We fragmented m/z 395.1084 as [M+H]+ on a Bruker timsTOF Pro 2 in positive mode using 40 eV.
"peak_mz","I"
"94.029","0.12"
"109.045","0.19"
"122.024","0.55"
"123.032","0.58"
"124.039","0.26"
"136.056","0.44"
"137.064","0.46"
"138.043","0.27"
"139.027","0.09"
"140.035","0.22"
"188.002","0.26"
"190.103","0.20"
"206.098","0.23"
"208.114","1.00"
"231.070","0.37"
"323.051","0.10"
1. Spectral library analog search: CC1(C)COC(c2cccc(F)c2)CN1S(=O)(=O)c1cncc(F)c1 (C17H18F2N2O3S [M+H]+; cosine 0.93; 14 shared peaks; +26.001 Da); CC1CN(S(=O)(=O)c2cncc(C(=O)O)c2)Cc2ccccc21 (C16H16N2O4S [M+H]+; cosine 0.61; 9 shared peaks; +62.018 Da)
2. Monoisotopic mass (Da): 394.0999
3. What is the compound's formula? C18H19FN2O5S
4. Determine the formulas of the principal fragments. 208.114 C12H15FNO+, 123.032 C6H5NO2+, 122.024 C6H4NO2+
5. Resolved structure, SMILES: CC1(C)COC(c2cccc(F)c2)CN1S(=O)(=O)c1cncc(C(=O)O)c1
